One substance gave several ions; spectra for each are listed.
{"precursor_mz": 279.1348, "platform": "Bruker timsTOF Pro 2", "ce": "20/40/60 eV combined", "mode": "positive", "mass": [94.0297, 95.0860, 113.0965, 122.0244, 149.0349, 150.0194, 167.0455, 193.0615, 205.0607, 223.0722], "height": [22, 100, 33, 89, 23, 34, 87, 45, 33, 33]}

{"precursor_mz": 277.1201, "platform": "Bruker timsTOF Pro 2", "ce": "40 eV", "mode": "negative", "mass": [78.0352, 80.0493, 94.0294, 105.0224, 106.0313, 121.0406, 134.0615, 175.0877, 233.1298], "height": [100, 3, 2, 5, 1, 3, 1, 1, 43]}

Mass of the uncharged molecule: 278.1275 from 279.1348 as [M+H]+; 278.1274 from 277.1201 as [M-H]-.
{"formula": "C14H18N2O4", "fragments": "from the [M+H]+ precursor, 193.0615 C9H9N2O3+, 167.0455 C7H7N2O3+, 150.0194 C7H4NO3+, 122.0244 C6H4NO2+, 95.0860 C7H11+", "smiles": "CC1(C)CC(NC(=O)c2cccc(C(=O)O)n2)CCO1"}
